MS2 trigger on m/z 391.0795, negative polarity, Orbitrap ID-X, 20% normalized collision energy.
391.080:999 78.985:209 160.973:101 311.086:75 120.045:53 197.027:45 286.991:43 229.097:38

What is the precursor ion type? [M-H]-. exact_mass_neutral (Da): 392.0864. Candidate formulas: C18H20N2O4S2 (+0.8 ppm), C19H8N10O (-3.8 ppm), C13H20F4N2O3S2 (+4.2 ppm); 97 CHNOPSFCl formulas within 5 ppm. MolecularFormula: C18H20N2O4S2. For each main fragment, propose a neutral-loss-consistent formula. 311.086 C17H15N2O2S-, 229.097 C13H13N2O2-, 160.973 C5H5O2S2-, 120.045 C7H6NO-, 78.985 CH3O2S-. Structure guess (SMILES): CS(=O)(=O)c1csc(C(=O)N2CCC(NC(=O)c3ccccc3)CC2)c1.
